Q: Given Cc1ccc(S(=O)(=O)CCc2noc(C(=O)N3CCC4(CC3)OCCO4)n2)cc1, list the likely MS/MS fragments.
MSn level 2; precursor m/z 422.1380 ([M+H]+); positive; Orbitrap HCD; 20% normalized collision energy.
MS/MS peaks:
79.0209  0.04
83.0488  1.00
127.0750  0.38
138.0710  0.06
170.0811  0.03
192.0818  0.08
220.0770  0.04
296.0704  0.31
344.0866  0.38
378.1123  0.16
422.1393  0.06
